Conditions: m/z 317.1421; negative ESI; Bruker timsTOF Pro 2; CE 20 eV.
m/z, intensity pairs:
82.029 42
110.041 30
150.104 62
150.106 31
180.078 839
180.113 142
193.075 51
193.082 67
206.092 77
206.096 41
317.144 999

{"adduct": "[M-H]-", "formula": "C16H19FN4O2", "smiles": "O=C(NC1C2CNCC21)N1CCN(c2cccc(F)c2)C(=O)C1"}
